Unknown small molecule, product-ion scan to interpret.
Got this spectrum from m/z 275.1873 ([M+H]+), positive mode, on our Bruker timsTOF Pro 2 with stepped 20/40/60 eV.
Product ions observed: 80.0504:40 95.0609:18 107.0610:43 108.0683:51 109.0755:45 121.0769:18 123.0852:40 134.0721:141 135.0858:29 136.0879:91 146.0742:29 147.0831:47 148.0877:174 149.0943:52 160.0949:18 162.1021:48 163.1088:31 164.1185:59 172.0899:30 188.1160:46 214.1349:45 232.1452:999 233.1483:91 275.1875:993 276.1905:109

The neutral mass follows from [M+H]+ as 275.1873 - 1.0073 = 274.1800 Da.
Mass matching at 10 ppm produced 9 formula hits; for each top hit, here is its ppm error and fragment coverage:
C15H22N4O +2.4 ppm, 82%
C13H27N2O2P -3.6 ppm, 75%
C14H27ClN2O -4.3 ppm, 68%
C8H19FN10 +8.0 ppm, 68%
Top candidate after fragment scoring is C15H22N4O at +2.4 ppm with RDBE 7.
Fragment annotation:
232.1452 C13H18N3O+, loss of C2H5N
214.1349 C13H16N3+, loss of C2H7NO
164.1185 C9H14N3+, loss of C6H9NO
162.1021 C9H12N3+, loss of C6H11NO
148.0877 C8H10N3+, loss of C7H13NO
136.0879 C7H10N3+, loss of C8H13NO
134.0721 C7H8N3+, loss of C8H15NO
108.0683 C6H8N2+, loss of C9H15N2O
107.0610 C6H7N2+, loss of C9H16N2O
Suggested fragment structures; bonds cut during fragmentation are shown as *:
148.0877 *c1ncnc2c1CN(C)CC2
136.0879 *c1ncnc2c1CN(*)CC2
134.0721 *c1ncnc2c1CN(*)CC2
The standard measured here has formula C15H22N4O and structure CN1CCc2ncnc(N3CCC(O)(C4CC4)C3)c2C1.
